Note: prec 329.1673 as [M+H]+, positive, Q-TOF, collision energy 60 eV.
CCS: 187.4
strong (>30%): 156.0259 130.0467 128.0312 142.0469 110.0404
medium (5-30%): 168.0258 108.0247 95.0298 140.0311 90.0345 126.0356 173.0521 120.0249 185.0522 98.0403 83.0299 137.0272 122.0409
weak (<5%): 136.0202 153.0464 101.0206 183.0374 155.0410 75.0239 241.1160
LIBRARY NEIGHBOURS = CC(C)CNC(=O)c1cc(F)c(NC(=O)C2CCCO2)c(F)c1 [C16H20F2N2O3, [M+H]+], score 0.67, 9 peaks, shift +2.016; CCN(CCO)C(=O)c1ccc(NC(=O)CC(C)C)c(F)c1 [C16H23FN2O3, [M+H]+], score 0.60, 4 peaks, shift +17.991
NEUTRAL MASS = 328.1598
FORMULA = C16H22F2N2O3
FRAGMENTS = 156.0259 C7H4F2NO+, 130.0467 C6H6F2N+, 128.0312 C6H4F2N+
SMILES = CC(C)CNC(=O)c1cc(F)c(NC(=O)COC(C)C)c(F)c1
NAME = 3,5-difluoro-N-(2-methylpropyl)-4-[2-(propan-2-yloxy)acetamido]benzamide
